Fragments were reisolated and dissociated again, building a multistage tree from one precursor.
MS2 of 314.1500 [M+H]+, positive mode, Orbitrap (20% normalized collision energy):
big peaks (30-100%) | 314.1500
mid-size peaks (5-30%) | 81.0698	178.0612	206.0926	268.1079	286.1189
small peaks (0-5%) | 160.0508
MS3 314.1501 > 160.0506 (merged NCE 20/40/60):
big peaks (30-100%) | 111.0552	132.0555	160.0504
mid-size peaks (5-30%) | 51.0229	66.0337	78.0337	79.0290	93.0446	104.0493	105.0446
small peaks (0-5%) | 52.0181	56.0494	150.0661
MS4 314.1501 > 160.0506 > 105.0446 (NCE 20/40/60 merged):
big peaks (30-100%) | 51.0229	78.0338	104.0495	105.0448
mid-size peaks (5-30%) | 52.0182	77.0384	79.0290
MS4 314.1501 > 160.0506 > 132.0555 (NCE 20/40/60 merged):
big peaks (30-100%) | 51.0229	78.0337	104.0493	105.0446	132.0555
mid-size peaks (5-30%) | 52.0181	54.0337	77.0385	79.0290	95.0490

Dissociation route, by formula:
C17H20N3O3+ -(C9H14O2)-> C8H6N3O+ -(C2HNO)-> C6H5N2+
C17H20N3O3+ -(C9H14O2)-> C8H6N3O+ -(CO)-> C7H6N3+
1. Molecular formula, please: C17H19N3O3
2. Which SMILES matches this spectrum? CCOC(=O)c1cnn2ccc(NC(=O)C3CC=CCC3)cc12
